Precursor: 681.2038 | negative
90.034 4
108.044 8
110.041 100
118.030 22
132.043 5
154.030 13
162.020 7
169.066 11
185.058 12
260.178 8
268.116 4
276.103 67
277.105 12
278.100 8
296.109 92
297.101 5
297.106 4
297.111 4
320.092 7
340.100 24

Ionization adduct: [2M-H]-. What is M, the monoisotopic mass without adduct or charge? 341.1063. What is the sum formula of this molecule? C19H16FNO4. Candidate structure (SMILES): O=C(O)c1ccc(F)c(NC(=O)C2CC23CCOc2ccccc23)c1. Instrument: Bruker timsTOF Pro 2. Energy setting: 60 eV. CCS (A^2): 243.2.
